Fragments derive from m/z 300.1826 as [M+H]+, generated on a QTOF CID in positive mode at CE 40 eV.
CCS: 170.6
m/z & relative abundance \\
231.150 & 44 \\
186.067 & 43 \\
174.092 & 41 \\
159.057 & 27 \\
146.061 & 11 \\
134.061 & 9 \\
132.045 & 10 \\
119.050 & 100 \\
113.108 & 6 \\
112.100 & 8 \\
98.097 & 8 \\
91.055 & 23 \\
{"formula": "C16H21N5O", "smiles": "CC1CN(C(=O)c2ccccc2Cn2cncn2)CC(C)N1"}
